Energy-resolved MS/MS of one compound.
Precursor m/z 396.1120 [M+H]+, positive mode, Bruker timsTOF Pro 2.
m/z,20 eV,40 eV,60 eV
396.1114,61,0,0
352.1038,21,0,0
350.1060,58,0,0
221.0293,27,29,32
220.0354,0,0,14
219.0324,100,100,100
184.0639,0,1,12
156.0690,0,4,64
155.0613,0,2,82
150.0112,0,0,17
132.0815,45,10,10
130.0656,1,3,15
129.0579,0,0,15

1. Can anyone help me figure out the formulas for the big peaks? 350.1060 C20H17ClN3O+, 219.0324 C11H8ClN2O+, 156.0690 C10H8N2+, 132.0815 C9H10N+, 130.0656 C9H8N+, 129.0579 C9H7N+
2. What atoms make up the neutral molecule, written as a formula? C21H18ClN3O3
3. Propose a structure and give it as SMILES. Cc1cc(C(=O)N2Cc3ccccc3CC2C(=O)O)nn1-c1ccccc1Cl
4. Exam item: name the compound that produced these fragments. 2-[1-(2-chlorophenyl)-5-methyl-1H-pyrazole-3-carbonyl]-1,2,3,4-tetrahydroisoquinoline-3-carboxylic acid
